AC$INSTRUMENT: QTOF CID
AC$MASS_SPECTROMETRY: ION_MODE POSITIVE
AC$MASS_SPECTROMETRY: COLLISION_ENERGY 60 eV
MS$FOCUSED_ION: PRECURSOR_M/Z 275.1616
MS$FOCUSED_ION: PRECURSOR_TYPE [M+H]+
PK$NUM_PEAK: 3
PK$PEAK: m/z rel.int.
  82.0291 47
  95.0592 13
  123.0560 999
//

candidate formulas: C13H18N6O (+0.4 ppm), C15H21F3O (-0.5 ppm), C12H22N2O5 (+5.3 ppm), C7H20F2N6O3 (-7.9 ppm); 14 CHNOPSFCl formulas within 10 ppm
formula: C13H18N6O
smiles: Cc1c(C(=O)N2CCCC(n3ccnn3)C2)cnn1C
